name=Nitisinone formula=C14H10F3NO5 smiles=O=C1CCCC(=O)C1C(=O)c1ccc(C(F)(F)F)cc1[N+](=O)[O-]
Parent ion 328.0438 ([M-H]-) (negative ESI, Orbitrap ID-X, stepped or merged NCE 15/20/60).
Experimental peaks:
mz,Height [%],ion
45.993,50,NO2-
93.034,2,C6H5O-
211.037,7,
213.016,7,
237.052,2,C13H8F3O-
239.031,10,C12H6F3O2-
281.042,100,C14H8F3O3-
